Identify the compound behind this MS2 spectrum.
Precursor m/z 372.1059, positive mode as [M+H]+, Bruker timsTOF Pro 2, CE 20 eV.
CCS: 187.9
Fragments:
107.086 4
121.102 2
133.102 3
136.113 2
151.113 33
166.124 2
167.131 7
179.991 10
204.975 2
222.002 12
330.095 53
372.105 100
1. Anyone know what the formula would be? C15H21N3O4S2
2. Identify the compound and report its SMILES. CC(=O)Nc1ncc(S(=O)(=O)NC2C3CCOC3C23CCCC3)s1
3. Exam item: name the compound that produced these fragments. N-[5-({4-oxaspiro[bicyclo[3.2.0]heptane-6,1'-cyclopentan]-7-yl}sulfamoyl)-1,3-thiazol-2-yl]acetamide
